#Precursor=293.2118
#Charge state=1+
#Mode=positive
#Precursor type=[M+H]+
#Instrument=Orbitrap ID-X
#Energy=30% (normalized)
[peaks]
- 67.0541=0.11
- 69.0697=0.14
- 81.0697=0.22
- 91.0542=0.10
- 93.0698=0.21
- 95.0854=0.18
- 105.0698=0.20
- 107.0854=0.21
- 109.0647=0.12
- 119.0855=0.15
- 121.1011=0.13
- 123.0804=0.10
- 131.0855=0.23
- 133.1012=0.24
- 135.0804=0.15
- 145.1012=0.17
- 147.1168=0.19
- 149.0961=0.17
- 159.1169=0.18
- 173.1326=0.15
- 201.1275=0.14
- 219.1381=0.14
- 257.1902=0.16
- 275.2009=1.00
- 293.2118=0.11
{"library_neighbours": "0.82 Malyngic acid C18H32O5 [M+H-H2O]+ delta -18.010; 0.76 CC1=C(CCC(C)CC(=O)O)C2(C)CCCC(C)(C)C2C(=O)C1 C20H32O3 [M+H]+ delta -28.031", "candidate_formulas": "C11H28N6OS (0.0 ppm), C15H29FO4 (-1.6 ppm), C18H28O3 (+2.3 ppm), C16H30F2S (+3.1 ppm)", "formula": "C18H28O3", "precursor_ion": "C18H29O3+", "fragments": "275.2009 C18H27O2+; 133.1012 C10H13+; 131.0855 C10H11+"}
